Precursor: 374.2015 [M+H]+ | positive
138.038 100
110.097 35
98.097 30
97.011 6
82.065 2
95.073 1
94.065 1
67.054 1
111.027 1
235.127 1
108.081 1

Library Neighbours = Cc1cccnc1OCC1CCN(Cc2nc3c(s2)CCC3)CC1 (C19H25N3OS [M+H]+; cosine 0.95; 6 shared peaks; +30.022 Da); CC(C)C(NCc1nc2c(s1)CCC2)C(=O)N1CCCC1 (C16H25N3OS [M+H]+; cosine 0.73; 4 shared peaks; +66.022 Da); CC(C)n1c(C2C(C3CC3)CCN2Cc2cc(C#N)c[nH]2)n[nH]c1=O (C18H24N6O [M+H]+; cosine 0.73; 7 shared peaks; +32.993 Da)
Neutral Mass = 373.1936
Formula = C19H27N5OS
Fragments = 138.038 C7H8NS+; 110.097 C7H12N+; 98.097 C6H12N+
Groups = methoxy, tertiary amine, piperidine, thiazole
Smiles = COc1nccnc1N(C)CC1CCN(Cc2nc3c(s2)CCC3)CC1
Instrument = Orbitrap ID-X
Collision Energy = NCE 60%
